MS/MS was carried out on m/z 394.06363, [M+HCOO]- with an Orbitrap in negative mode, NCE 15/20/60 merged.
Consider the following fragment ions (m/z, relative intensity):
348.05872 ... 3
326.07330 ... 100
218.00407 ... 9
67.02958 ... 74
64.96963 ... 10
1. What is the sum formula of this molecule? C16H16ClN3O2S
2. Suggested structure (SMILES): O=C(Cc1csc(NC(=O)C2CC2)n1)NCc1ccc(Cl)cc1
